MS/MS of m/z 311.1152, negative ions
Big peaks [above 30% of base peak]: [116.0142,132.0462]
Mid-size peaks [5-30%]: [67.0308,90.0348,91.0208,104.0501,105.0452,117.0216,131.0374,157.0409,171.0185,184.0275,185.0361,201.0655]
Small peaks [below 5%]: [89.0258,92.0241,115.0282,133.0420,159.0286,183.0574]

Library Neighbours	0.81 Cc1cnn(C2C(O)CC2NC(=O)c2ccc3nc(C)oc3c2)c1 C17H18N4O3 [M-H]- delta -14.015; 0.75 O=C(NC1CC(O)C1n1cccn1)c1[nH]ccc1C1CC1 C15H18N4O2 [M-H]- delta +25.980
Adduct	[M-H]-
Formula	C16H16N4O3
Smiles	Cc1nc2ccc(C(=O)NC3CC(O)C3n3cccn3)cc2o1
Instrument	Bruker timsTOF Pro 2
Collision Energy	60 eV
Ccs	176.1
